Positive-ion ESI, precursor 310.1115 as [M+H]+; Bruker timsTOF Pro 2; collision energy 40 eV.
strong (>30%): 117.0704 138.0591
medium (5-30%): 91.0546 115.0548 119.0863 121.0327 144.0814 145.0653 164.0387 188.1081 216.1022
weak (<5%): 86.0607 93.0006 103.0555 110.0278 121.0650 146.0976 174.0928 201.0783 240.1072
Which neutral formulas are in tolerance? C14H17FN3O2P (-0.1 ppm), C15H19NO4S (+2.4 ppm), C14H22Cl2FNO (-6.5 ppm); 40 CHNOPSFCl formulas within 10 ppm. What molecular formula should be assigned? C15H19NO4S. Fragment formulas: 138.0591 C4H12NO2S+; 117.0704 C9H9+; 115.0548 C9H7+. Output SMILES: CCS(=O)(=O)CCN1C(=O)CC(C)(c2ccccc2)C1=O.
